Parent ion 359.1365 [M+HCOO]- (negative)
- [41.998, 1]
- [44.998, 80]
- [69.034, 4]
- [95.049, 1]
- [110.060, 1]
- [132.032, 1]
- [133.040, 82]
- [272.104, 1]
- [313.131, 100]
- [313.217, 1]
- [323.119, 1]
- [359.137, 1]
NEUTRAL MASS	314.1379
FORMULA	C16H18N4O3
FRAGMENTS	313.131 C16H17N4O3-, 69.034 C4H5O-
SMILES	N(CCn1cc(-c2ccoc2)cn1)C(=O)Cc1c(C)noc1C
INSTRUMENT	Orbitrap ID-X
COLLISION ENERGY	merged NCE 15/20/60
